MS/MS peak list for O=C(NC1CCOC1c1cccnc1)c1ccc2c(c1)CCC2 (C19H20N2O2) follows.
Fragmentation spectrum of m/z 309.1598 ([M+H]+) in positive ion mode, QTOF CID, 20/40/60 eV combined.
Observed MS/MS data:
80.050 6
91.054 13
103.054 4
115.055 25
117.070 32
121.065 3
130.066 6
131.051 9
145.065 100
148.077 45
309.160 99
